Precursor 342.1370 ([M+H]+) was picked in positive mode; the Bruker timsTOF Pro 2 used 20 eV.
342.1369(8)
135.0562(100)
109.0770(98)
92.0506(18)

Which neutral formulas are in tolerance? C17H16FN5O2 (+2.7 ppm), C17H24FNOS2 (+4.1 ppm), C12H22F2N3O4P (-5.5 ppm); 55 CHNOPSFCl formulas within 10 ppm
Molecular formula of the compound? C17H16FN5O2
Annotated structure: CC(NC(=O)NCc1ccccn1)c1nc(-c2ccc(F)cc2)no1
